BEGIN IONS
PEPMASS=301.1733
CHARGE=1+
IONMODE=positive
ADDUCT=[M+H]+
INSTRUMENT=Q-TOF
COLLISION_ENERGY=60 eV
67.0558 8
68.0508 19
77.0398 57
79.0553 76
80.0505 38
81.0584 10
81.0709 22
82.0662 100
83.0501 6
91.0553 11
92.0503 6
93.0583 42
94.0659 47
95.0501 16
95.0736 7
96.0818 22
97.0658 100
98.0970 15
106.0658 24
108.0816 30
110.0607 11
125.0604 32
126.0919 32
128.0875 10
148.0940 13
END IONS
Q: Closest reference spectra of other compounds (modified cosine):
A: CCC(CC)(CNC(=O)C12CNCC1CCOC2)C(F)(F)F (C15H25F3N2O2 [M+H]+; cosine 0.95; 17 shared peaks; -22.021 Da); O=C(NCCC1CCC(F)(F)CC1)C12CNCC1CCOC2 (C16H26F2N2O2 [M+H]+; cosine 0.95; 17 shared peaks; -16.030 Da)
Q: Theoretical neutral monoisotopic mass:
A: 300.1649
Q: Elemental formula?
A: C15H22F2N2O2
Q: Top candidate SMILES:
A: O=C(N1CCC2(CC1)CC2(F)F)C12CNCC1CCOC2
Q: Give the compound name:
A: rac-6-[(3aR,7aR)-octahydropyrano[3,4-c]pyrrole-3a-carbonyl]-1,1-difluoro-6-azaspiro[2.5]octane
